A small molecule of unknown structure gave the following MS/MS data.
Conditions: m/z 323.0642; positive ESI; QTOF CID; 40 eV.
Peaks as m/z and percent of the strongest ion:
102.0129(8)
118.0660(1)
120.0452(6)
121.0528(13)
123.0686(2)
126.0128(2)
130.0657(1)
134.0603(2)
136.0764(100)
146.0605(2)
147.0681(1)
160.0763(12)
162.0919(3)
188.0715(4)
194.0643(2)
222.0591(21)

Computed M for [M+H]+: 323.0642 - 1.0073 = 322.0569
Mass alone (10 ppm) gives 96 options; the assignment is C13H14N4O2S2, error +3.4 ppm, RDBE 9.
Going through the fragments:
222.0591 C11H12NO2S+, loss of C2H3N3S
188.0715 C11H10NO2+, loss of C2H5N3S2
162.0919 C10H12NO+, loss of C3H3N3OS2
160.0763 C10H10NO+, loss of C3H5N3OS2
136.0764 C8H10NO+, loss of C5H5N3OS2
120.0452 C7H6NO+, loss of C6H9N3OS2
102.0129 C2H4N3S+, loss of C11H11NO2S
Bond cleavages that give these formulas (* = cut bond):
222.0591 *SC1CCN(c2ccccc2OC)C1=O
188.0715 *C1CCN(c2ccccc2OC)C1=O
160.0763 *c1ccccc1N1CCC(*)C1=O
136.0764 *CN(*)c1ccccc1OC
Matched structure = 3-[(5-amino-1,3,4-thiadiazol-2-yl)sulfanyl]-1-(2-methoxyphenyl)pyrrolidin-2-one, C13H14N4O2S2, COc1ccccc1N1CCC(Sc2nnc(N)s2)C1=O
